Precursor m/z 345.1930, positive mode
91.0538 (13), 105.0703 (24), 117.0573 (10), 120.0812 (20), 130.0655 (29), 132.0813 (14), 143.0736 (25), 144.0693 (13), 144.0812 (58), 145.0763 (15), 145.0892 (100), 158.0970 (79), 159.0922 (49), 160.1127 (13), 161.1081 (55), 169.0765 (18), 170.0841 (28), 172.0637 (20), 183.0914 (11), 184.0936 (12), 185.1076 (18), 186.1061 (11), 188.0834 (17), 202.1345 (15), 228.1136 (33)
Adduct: [M+H]+
Neutral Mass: 344.1848
Formula: C18H24N4O3
Precursor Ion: C18H25N4O3+
Smiles: Cc1cc(C)cc(-n2nc(NC(=O)NC3(CO)CCOC3)cc2C)c1
Instrument: Bruker timsTOF Pro 2
Collision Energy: 60 eV
Ccs: 191.2
